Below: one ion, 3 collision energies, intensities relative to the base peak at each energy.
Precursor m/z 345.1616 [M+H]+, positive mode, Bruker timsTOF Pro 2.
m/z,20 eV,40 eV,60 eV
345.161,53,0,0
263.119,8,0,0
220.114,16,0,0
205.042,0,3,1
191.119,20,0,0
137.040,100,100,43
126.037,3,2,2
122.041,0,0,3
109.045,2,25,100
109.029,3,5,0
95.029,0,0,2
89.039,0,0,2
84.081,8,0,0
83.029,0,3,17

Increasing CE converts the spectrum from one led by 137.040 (C8H6FO+) to one led by 109.045 (C7H6F+).
What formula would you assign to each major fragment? 220.114 C13H15FNO+; 137.040 C8H6FO+; 109.045 C7H6F+
Candidate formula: C19H21FN2O3
What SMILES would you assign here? Cc1ccc(C(=O)NC2CCN(C(=O)c3ccc(F)c(C)c3)CC2)o1
Identified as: N-[1-(4-fluoro-3-methylbenzoyl)piperidin-4-yl]-5-methylfuran-2-carboxamide
